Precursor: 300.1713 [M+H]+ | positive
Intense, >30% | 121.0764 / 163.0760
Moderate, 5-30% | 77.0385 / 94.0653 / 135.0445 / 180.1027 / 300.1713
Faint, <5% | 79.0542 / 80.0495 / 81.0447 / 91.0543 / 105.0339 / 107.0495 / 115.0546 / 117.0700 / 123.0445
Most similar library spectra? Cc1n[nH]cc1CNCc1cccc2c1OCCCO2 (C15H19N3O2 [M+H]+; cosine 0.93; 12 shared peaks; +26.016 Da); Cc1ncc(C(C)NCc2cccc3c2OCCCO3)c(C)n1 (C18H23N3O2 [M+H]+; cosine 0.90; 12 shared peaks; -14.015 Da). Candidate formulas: C17H21N3O2 (+2.2 ppm), C14H25ClF3N (+4.2 ppm), C11H23F2N3O4 (-5.5 ppm), C13H27ClFNO3 (-7.8 ppm), C12H19F2N7 (-9.9 ppm); 22 CHNOPSFCl formulas within 10 ppm. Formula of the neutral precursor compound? C17H21N3O2. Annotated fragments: 163.0760 C10H11O2+; 135.0445 C8H7O2+; 121.0764 C7H9N2+. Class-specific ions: 91.0543 = benzyl/tropylium; 77.0385 = phenyl. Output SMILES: c1cc(CNC2CCCc3cn[nH]c32)c2c(c1)OCCCO2. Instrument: Bruker timsTOF Pro 2. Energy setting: stepped 20/40/60 eV. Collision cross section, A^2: 170.6.
